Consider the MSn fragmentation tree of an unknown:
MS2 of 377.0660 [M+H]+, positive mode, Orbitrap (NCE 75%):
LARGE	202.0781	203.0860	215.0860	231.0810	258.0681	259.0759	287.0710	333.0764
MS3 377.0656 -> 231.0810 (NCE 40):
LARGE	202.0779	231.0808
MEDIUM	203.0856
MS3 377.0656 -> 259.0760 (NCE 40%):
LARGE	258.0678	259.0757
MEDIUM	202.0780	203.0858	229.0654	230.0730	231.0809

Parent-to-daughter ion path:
C21H13O7+ -(C3H2O5)-> C18H11O2+
Based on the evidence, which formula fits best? C21H12O7
Putative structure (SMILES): O=C(O)c1ccc2c(c1)C(=O)OC21c2ccc(O)cc2Oc2cc(O)ccc21
Proposed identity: 5-Carboxyfluorescein
